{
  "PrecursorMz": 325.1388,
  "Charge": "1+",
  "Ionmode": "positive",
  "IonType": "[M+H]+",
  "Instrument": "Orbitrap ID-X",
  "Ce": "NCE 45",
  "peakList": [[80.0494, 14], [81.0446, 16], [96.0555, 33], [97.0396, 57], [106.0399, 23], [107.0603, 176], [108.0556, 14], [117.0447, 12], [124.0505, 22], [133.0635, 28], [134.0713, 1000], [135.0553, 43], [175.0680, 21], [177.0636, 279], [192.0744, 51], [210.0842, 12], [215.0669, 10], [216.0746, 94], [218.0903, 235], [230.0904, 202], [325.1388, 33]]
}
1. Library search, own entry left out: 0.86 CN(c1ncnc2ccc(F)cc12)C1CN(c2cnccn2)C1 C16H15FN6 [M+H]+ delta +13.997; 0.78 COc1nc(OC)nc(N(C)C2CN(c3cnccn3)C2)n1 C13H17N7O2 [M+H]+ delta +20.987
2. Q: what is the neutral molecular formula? C14H15F3N6
3. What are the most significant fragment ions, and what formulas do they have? 230.0904 C10H11F3N3+; 218.0903 C9H11F3N3+; 216.0746 C9H9F3N3+; 134.0713 C7H8N3+; 107.0603 C6H7N2+
4. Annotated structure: Cc1nc(N(C)C2CN(c3cnccn3)C2)cc(C(F)(F)F)n1
